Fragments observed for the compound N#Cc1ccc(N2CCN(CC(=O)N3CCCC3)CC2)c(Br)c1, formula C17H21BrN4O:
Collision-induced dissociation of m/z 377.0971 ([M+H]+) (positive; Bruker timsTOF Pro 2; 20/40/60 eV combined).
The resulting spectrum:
strong (>30%): 234.9869 [C10H8BrN2+] 278.0295 [C12H13BrN3+] 377.0976 [C17H22BrN4O+]
medium (5-30%): 199.1110 206.9562 [C8H4BrN2+] 207.9533 263.0059
weak (<5%): 155.0612 [C10H7N2+] 179.9444 [C7H3BrN+] 184.0873 [C11H10N3+] 247.9822 [C10H7BrN3+]
Collision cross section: 189.4
